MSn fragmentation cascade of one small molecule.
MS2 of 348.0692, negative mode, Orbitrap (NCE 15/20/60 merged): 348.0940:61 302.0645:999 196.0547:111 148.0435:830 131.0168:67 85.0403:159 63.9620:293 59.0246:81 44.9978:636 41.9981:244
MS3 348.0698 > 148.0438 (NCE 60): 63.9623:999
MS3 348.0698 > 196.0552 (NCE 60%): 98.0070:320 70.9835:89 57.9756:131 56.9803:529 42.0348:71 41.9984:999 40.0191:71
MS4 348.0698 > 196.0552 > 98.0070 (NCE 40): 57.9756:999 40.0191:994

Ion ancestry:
C12H18N3O5S2- -(C7H8N2O3S)-> C5H10NO2S-
C12H18N3O5S2- -(C4H8O4S)-> C8H10N3OS- -(C4H6N2O)-> C4H4NS-
Adduct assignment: [M+HCOO]-. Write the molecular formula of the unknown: C11H17N3O3S2. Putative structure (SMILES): CC1CS(=O)(=O)CCN1C(=O)NCCc1nccs1.
